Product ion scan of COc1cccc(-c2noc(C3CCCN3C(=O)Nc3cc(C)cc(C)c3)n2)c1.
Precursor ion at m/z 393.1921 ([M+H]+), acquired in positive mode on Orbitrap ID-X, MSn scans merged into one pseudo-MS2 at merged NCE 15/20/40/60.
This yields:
393.192 9 C22H25N4O3+
246.124 30 C13H16N3O2+
244.108 21 C13H14N3O2+
175.050 43 C9H7N2O2+
149.071 3 C8H9N2O+
135.055 3 C7H7N2O+
125.060 11
107.049 3 C7H7O+
95.049 12 C6H7O+
92.026 7 C6H4O+
77.038 11 C6H5+
70.065 100 C4H8N+
